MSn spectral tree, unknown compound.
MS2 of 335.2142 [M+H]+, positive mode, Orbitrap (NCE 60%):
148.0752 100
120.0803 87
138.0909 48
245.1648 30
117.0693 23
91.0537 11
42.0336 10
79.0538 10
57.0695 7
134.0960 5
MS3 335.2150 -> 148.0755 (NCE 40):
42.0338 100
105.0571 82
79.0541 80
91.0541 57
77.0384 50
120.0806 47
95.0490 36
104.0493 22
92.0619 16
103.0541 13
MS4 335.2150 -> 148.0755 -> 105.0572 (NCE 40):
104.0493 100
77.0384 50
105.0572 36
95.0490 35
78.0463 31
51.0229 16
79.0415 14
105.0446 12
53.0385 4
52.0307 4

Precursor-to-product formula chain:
C19H31N2OS+ -(C10H21NS)-> C9H10NO+ -(C2H3O)-> C7H7N+
{"formula": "C19H30N2OS", "smiles": "CN(C)c1cccc(C(=O)N2CCCCC2CSC(C)(C)C)c1"}
